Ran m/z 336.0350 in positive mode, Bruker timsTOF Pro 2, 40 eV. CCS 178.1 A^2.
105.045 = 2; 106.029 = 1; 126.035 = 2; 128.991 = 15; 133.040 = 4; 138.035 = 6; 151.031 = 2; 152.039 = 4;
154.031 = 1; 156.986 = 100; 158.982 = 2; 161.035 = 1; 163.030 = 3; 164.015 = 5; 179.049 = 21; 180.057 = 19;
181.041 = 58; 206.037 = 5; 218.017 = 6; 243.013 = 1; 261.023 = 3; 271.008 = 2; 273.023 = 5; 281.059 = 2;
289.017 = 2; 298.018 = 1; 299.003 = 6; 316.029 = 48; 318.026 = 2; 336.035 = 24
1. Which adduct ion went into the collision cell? [M+H]+
2. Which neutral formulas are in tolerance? C15H8ClF2N3O2 (+1.2 ppm), C11HF4N9 (-4.1 ppm), C11H14Cl2F3NO3 (-7.6 ppm), C9H13Cl2F2N3O4 (+7.8 ppm), C14H10ClN3O5 (-9.5 ppm); 94 CHNOPSFCl formulas within 10 ppm
3. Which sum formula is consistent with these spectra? C15H8ClF2N3O2
4. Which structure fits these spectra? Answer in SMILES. c1nc2cc(F)c(NC(=O)c3ccc(F)c(Cl)c3)cc2c(=O)[nH]1
